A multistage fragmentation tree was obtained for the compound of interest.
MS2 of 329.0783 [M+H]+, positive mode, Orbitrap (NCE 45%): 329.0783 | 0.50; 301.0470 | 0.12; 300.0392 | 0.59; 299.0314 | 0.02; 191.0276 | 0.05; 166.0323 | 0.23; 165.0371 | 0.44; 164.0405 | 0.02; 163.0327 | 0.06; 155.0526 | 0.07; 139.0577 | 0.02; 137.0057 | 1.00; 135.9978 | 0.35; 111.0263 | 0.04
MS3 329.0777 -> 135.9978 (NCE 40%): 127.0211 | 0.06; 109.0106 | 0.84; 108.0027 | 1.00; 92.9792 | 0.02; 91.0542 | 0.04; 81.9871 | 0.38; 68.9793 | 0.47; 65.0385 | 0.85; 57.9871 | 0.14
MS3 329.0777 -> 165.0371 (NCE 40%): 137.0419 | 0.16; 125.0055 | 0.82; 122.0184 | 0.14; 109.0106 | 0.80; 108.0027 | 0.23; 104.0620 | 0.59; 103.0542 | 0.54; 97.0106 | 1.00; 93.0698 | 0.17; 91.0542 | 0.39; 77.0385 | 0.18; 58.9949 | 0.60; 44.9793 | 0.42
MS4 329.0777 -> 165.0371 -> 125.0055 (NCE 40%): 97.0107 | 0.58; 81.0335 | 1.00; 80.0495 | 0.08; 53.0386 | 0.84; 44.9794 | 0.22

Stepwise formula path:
C17H17N2OS2+ -(C10H13N2S)-> C7H4OS+
C17H17N2OS2+ -(C8H8N2S)-> C9H9OS+ -(C3H4)-> C6H5OS+
- Predicted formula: C17H16N2OS2
- Can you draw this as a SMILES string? CCSc1cccc(C(=O)Nc2ccc3nc(C)sc3c2)c1
